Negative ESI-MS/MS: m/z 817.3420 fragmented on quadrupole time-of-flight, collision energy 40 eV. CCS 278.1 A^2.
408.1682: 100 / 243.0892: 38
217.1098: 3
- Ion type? [2M-H]-
- Neutral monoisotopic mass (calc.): 409.1750
- Which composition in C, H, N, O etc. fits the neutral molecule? C21H23N5O4
- Structural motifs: ester, amide, methoxy, benzene ring, pyrazole, pyrimidine
- Compound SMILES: COC(=O)c1ccc(C)c(NC(=O)CCc2c(C)nc3c(C(N)=O)cnn3c2C)c1
